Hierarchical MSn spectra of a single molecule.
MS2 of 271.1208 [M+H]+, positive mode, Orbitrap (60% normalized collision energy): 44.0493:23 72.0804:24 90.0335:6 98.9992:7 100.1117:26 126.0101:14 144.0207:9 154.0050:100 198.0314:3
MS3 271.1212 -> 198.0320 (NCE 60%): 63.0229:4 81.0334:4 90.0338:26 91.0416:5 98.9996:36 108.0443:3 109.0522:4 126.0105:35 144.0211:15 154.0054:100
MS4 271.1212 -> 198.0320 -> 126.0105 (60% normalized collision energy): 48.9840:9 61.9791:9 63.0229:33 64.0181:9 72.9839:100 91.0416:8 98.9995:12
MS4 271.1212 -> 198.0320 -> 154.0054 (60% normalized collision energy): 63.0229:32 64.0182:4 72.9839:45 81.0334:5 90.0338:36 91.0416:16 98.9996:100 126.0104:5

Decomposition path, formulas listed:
C13H20ClN2O2+ -(C4H11N)-> C9H9ClNO2+ -(C3H4O2)-> C6H5ClN+
C13H20ClN2O2+ -(C4H11N)-> C9H9ClNO2+ -(C2H4O)-> C7H5ClNO+
{"formula": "C13H19ClN2O2", "class": "Benzoic acids and derivatives", "smiles": "O(CCN(CC)CC)C(=O)c1ccc(N)cc1Cl", "name": "Chloroprocaine"}
